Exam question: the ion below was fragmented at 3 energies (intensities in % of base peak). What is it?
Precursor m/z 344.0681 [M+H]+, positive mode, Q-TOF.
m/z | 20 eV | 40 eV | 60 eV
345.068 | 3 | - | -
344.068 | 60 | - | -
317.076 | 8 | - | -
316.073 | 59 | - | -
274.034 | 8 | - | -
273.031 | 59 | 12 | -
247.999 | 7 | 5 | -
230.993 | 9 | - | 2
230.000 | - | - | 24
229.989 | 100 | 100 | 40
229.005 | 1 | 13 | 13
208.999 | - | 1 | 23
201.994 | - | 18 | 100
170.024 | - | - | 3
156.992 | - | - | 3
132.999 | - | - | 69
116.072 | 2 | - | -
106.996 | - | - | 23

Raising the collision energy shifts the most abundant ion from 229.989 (C9H3F3NOS+) to 201.994 (C8H3F3NS+).
Q: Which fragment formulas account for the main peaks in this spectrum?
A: 316.073 C13H13F3N3OS+; 273.031 C11H8F3N2OS+; 229.989 C9H3F3NOS+; 229.005 C11H5N2O2S+; 201.994 C8H3F3NS+
Q: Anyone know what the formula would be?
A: C14H12F3N3O2S
Q: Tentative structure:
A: n1c(C(F)(F)F)sc2cccc(C(=O)N3CCNC(=O)C3C)c12
